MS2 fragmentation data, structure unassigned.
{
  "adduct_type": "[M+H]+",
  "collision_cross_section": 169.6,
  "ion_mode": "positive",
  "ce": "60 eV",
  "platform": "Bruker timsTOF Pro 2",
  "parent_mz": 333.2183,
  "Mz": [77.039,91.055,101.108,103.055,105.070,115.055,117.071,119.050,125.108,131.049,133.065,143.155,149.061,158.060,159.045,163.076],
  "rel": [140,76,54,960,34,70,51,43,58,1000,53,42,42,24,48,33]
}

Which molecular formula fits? C19H28N2O3. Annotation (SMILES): c1cccc(CCC(=O)N2CCCN(C(C)C)CC2)c1C(=O)OC. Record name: methyl 2-{3-oxo-3-[4-(propan-2-yl)-1,4-diazepan-1-yl]propyl}benzoate.
